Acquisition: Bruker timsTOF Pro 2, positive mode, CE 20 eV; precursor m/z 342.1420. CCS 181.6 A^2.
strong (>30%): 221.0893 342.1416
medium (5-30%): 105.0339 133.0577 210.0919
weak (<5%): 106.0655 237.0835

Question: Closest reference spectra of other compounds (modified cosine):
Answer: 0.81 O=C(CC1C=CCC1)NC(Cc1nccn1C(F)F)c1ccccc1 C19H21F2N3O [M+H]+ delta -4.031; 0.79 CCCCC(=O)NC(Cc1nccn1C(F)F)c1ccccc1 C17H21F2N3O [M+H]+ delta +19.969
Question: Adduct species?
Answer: [M+H]+
Question: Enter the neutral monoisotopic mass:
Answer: 341.1340
Question: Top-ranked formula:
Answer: C19H17F2N3O
Question: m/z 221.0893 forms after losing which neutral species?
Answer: C7H7NO
Question: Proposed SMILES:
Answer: O=C(NC(Cc1nccn1C(F)F)c1ccccc1)c1ccccc1
